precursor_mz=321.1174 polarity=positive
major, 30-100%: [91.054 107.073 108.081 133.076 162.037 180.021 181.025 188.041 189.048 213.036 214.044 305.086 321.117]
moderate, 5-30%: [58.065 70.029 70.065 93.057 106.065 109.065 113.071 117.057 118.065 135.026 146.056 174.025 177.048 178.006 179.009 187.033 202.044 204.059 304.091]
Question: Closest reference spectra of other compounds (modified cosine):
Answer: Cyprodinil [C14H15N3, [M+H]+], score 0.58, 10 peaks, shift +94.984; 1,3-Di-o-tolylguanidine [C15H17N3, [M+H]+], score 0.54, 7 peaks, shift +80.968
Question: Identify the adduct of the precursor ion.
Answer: [M+H]+
Question: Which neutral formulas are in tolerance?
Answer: C18H16N4S (+1.7 ppm), C13H20O9 (-1.9 ppm), C16H23Cl2FO (-2.7 ppm); 28 CHNOPSFCl formulas within 5 ppm
Question: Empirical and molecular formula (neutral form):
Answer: C18H16N4S
Question: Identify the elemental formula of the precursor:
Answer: C18H17N4S+
Question: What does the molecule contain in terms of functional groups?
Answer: aniline nitrogen; benzene ring; pyridine; thiophene; pyrimidine
Question: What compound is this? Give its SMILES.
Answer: Cc1cccc(Nc2ncnc3c2sc2c(C)cc(C)nc23)c1
Question: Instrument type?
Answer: Orbitrap ID-X
Question: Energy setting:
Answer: 60% (normalized)
